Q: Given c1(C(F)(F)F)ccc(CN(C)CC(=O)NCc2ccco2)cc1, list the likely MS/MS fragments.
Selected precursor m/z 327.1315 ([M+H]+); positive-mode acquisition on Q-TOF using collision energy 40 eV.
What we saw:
strong (>30%): 159.0425 [C8H6F3+]
medium (5-30%): 202.0845 [C10H11F3N+] 81.0336 [C5H5O+]
weak (<5%): 109.0450 [C7H6F+]
